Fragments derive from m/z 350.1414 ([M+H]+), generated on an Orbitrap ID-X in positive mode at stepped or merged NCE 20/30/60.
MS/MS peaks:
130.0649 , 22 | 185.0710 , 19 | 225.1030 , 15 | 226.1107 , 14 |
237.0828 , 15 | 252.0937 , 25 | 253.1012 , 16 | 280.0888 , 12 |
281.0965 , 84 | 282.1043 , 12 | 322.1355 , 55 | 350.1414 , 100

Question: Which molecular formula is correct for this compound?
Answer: C19H16FN5O
Question: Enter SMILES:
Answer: Cc1c(-c2ccc3c(c2)CN(C2CC2)C3=O)nnn1-c1cccnc1F
Question: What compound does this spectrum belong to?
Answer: CFMTI
